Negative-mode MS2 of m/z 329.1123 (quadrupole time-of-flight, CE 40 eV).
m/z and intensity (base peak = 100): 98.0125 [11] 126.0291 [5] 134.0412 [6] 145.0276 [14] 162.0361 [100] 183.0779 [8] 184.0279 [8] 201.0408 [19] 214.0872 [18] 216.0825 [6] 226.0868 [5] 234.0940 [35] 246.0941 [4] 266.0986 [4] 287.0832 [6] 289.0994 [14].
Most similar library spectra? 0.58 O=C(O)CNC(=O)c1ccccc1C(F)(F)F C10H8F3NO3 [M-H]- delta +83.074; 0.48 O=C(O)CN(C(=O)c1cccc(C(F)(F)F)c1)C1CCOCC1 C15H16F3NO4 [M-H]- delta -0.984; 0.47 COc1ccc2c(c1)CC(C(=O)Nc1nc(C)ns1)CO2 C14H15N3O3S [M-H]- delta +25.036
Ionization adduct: [M-H]-
Which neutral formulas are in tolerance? C10H23N2O8P (+1.1 ppm), C15H17F3N2O3 (+1.4 ppm), C15H20F2N2O2S (-5.4 ppm), C16H24FO2PS (-6.9 ppm), C10H18N8O3S (-8.1 ppm); 65 CHNOPSFCl formulas within 10 ppm
From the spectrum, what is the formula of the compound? C15H17F3N2O3
Which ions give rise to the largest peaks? 289.0994 C15H14FN2O3-, 234.0940 C13H13FNO2-, 214.0872 C13H12NO2-, 201.0408 C9H6F3NO-, 184.0279 C10H4N2O2-, 183.0779 C8H11N2O3-, 145.0276 C7H4F3-, 98.0125 C3H2N2O2-
In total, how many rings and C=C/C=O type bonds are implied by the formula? 7
SMILES: C1(N(CC(N)=O)C(=O)c2ccc(F)c(C(F)F)c2)CCOCC1
